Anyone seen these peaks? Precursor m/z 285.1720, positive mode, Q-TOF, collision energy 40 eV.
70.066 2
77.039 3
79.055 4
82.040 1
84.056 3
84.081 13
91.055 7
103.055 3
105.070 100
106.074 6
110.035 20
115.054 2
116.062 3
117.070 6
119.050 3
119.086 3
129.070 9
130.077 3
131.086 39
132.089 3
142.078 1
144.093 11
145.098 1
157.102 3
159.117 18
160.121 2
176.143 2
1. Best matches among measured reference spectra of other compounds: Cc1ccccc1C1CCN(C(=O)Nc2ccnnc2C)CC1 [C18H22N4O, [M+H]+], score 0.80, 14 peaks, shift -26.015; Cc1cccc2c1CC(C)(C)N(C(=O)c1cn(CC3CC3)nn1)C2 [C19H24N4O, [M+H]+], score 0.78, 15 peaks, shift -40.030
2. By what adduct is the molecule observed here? [M+H]+
3. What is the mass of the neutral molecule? 284.1637
4. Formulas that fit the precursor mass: C8H22ClFN8 (+2.6 ppm), C16H20N4O (+3.6 ppm), C12H25FO6 (+4.2 ppm), C16H28S2 (+5.2 ppm), C15H24O5 (+8.3 ppm); 16 CHNOPSFCl formulas within 10 ppm
5. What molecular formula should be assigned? C16H20N4O
6. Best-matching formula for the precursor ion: C16H21N4O+
7. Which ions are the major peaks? 131.086 C10H11+; 110.035 C4H4N3O+; 105.070 C8H9+
8. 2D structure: Cc1ccc(C2CCCCN2C(=O)Nc2cn[nH]c2)cc1
9. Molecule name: 2-(4-methylphenyl)-N-(1H-pyrazol-4-yl)piperidine-1-carboxamide
